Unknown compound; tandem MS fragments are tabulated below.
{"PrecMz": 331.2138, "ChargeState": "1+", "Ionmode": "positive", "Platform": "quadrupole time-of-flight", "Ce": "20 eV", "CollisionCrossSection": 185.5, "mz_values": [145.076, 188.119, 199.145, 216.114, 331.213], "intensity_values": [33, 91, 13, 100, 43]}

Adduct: [M+H]+
Formula: C18H26N4O2
Smiles: CC1CN(C(=O)CN(C)Cc2nc3ccccc3n2C)CC(C)O1
Name: 1-(2,6-dimethylmorpholin-4-yl)-2-{methyl[(1-methyl-1H-1,3-benzodiazol-2-yl)methyl]amino}ethan-1-one
